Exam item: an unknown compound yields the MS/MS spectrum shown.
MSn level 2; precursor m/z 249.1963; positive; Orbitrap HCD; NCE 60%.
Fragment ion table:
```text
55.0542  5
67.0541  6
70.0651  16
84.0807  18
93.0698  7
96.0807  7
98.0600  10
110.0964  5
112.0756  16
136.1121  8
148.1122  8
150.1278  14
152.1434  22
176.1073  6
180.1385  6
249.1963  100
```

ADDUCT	[M+H]+
FRAGMENTS	152.1434 C10H18N+; 150.1278 C10H16N+; 148.1122 C10H14N+; 136.1121 C9H14N+; 112.0756 C6H10NO+; 98.0600 C5H8NO+; 84.0807 C5H10N+; 70.0651 C4H8N+
DIAGNOSTIC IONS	84.0807 = tetrahydropyridinium (piperidine type)
FORMULA	C15H24N2O
RDBE	5
CLASS	Matrine alkaloids
SMILES	O=C1CCCC2C3CCCN4CCCC(CN12)C34
